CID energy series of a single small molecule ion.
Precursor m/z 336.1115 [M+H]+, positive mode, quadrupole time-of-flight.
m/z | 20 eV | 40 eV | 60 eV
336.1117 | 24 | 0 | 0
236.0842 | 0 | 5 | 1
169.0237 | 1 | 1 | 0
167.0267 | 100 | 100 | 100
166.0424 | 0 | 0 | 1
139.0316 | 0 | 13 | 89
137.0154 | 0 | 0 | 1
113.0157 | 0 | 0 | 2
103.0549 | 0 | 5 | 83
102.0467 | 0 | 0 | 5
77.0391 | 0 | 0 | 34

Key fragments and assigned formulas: 167.0267 C9H8ClO+, 139.0316 C8H8Cl+, 103.0549 C8H7+, 77.0391 C6H5+. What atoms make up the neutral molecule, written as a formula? C16H18ClN3O3. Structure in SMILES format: Cc1cc(Cl)c(C(=O)NC2COCC2Oc2cn[nH]c2)cc1C.
